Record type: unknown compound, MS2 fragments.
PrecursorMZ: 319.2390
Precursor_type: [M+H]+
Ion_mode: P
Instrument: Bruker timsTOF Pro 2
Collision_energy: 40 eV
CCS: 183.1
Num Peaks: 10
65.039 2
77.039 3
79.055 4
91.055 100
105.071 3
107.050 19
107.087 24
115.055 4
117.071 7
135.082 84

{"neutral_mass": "318.2307", "precursor_ion": "C19H31N2O2+", "fragments": "135.082 C9H11O+, 117.071 C9H9+, 107.087 C8H11+, 107.050 C7H7O+, 91.055 C7H7+", "diagnostic_ions": "91.055 = benzyl/tropylium; 77.039 = phenyl", "formula": "C19H30N2O2", "rdbe": "6", "groups": "amide; tertiary amine; benzene ring", "smiles": "CCOc1ccccc1CN(C)CC(=O)NCC1CCCCC1"}
